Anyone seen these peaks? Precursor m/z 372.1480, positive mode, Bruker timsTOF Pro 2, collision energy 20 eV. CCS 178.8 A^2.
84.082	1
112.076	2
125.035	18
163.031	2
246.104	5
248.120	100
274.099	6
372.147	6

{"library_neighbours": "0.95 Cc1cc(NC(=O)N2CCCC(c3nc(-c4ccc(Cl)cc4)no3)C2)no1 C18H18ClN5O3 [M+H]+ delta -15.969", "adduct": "[M+H]+", "candidate_formulas": "C16H15F2N9 (-3.0 ppm), C18H18FN5O3 (+3.7 ppm), C13H16F3N9O (-6.1 ppm), C14H27Cl2N3O4 (+7.7 ppm); 76 CHNOPSFCl formulas within 10 ppm", "formula": "C18H18FN5O3", "smiles": "C1C(c2nc(-c3cccc(F)c3)no2)CCCN1C(=O)Nc1cc(C)on1"}
